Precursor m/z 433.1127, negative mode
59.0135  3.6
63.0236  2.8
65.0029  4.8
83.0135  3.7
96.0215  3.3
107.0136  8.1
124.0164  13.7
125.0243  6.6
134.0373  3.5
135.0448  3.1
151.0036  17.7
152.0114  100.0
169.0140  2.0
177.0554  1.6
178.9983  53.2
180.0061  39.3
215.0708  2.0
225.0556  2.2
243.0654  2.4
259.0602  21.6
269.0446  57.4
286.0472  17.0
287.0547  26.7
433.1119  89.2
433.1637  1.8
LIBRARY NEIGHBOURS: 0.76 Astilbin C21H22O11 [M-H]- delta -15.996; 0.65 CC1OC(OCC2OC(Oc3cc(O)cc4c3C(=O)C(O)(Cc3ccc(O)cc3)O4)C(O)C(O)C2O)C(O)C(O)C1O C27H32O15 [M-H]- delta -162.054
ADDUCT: [M-H]-
FORMULA: C21H22O10
CLASS: Flavonoid glycosides
NP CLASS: Shikimates and Phenylpropanoids / Flavonoids
SMILES: CC1OC(OC2C(=O)c3c(O)cc(O)cc3OC2c2ccc(O)cc2)C(O)C(O)C1O
NAME: Engeletin
INSTRUMENT: Orbitrap ID-X
COLLISION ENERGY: merged NCE 20/30/60
